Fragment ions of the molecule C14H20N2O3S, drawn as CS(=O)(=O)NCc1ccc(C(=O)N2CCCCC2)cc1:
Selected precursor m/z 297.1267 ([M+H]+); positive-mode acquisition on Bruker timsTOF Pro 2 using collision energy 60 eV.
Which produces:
Major: 104.051 [C7H6N+]	132.045 [C8H6NO+]	91.055 [C7H7+]	105.058 [C7H7N+]	77.040
Moderate: 104.027 [C7H4O+]	189.116 [C12H15NO+]	174.128 [C12H16N+]	90.048 [C7H6+]
Minor: 76.032 [C6H4+]	89.040 [C7H5+]	161.121 [C11H15N+]	217.134 [C13H17N2O+]	107.051 [C7H7O+]	84.082 [C5H10N+]	118.066 [C8H8N+]
CCS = 172.6
